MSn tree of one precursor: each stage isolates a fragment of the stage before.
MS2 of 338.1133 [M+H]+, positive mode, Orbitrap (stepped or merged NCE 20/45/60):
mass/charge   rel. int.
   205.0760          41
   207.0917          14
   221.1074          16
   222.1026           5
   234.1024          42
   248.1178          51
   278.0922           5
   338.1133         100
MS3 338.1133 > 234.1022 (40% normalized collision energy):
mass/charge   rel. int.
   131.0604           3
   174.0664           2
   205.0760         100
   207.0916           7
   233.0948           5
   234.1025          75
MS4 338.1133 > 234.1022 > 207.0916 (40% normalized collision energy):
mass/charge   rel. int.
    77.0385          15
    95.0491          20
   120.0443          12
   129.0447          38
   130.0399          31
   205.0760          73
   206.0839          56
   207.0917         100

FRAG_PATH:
C18H16N3O4+ -(C3H4O4)-> C15H12N3+ -(CHN)-> C14H11N2+
Which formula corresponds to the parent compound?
C18H15N3O4
Write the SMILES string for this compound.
O=C(O)CC(Nc1nc(-c2ccccc2)nc2ccccc12)C(=O)O
